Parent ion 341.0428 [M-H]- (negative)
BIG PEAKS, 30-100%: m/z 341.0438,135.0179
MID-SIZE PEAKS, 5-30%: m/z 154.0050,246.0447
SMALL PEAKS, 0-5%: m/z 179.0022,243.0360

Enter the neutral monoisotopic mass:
342.0495
Neutral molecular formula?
C14H10ClF3N4O
Which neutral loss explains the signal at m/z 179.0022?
C6H5F3N2
Proposed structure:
CC(c1nnc(-c2cccc(Cl)c2)o1)n1ccc(C(F)(F)F)n1
MS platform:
Bruker timsTOF Pro 2
Energy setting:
20 eV
CCS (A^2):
174.4
